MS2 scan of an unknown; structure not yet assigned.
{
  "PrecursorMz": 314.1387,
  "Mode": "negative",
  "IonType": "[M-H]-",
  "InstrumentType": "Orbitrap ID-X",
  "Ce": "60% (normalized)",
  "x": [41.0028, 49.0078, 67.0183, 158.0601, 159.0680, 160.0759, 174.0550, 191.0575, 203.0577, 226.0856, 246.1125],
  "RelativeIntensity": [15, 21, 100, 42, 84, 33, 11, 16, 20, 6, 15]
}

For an [M-H]- ion, the uncharged species has mass 314.1387 + 1.0073 = 315.1460 Da.
Candidates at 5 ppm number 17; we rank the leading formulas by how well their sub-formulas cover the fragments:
C12H22N5O3P -0.2 ppm, 100%
C11H18FN7O3 +1.5 ppm, 100%
C18H21NO4 -3.4 ppm, 100%
C16H23F2NOS -2.7 ppm, 95%
Candidate C18H21NO4 preferred (-3.4 ppm, RDBE 9); candidates such as C12H22N5O3P achieve the same coverage only with more heteroatom kinds.
Formulas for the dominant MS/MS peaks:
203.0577 C11H9NO3-, loss of C7H11O
191.0575 C10H9NO3-, loss of C8H11O
160.0759 C10H10NO-, loss of C8H10O3
159.0680 C10H9NO-, loss of C8H11O3
158.0601 C10H8NO-, loss of C8H12O3
67.0183 C4H3O-, loss of C14H17NO3
49.0078 C4H-, loss of C14H19NO4
Proposed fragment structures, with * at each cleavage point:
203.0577 *OC(=O)C1=C(C)NC2=C(C(=O)CCC2)C1*
160.0759 *C1=C(C)NC2=C(C(=O)CCC2)C1*
159.0680 *C1=C(C)NC2=C(C(=O)CCC2)C1*
67.0183 *c1ccco1
Identified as propan-2-yl 4-(furan-2-yl)-2-methyl-5-oxo-1,4,5,6,7,8-hexahydroquinoline-3-carboxylate (C18H21NO4); SMILES: CC1=C(C(=O)OC(C)C)C(c2ccco2)C2=C(CCCC2=O)N1
Without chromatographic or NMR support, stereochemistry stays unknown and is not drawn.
